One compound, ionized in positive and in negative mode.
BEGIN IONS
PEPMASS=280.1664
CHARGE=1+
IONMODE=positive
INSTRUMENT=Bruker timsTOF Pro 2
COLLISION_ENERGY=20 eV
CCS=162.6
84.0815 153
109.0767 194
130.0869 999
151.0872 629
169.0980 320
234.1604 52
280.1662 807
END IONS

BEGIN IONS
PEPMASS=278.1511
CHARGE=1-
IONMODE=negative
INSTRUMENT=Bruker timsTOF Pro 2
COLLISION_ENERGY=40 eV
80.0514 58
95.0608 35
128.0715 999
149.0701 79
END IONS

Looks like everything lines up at 279.1591 from 280.1664 as [M+H]+; 279.1584 from 278.1511 as [M-H]- neutral.
- Which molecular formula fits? C14H21N3O3
- Which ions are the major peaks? from the [M-H]- precursor, 149.0701 C8H9N2O-, 128.0715 C6H10NO2-, 95.0608 C5H7N2-, 80.0514 C5H6N-
- Inferred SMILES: Cc1nn(C)cc1CCC(=O)N1CCCCC1C(=O)O
